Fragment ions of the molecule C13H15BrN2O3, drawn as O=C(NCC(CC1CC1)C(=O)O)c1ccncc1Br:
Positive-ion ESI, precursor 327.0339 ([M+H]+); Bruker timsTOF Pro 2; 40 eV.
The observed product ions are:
79.042 5 C5H5N+
156.953 40 C5H4BrN+
157.960 34 C5H5BrN+
171.082 2
173.956 2
183.940 6 C6H3BrNO+
184.948 25 C6H4BrNO+
184.970 3 C6H6BrN2+
200.966 3 C6H6BrN2O+
212.966 100 C7H6BrN2O+
327.035 7 C13H16BrN2O3+
Ion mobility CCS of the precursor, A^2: 172.1
